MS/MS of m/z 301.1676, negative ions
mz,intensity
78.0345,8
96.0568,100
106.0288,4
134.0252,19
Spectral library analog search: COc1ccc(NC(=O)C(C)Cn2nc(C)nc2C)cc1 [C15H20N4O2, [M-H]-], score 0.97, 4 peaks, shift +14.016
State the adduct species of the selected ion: [M-H]-
Give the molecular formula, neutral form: C16H22N4O2
Fragmentation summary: 134.0252 C7H4NO2-; 106.0288 C6H4NO-; 96.0568 C4H6N3-; 78.0345 C5H4N-
Name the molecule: 3-(3,5-dimethyl-1H-1,2,4-triazol-1-yl)-N-(4-ethoxyphenyl)butanamide
Molecular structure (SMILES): CCOc1ccc(NC(=O)CC(C)n2nc(C)nc2C)cc1
Instrument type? Bruker timsTOF Pro 2
CE: 60 eV
CCS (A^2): 184.6
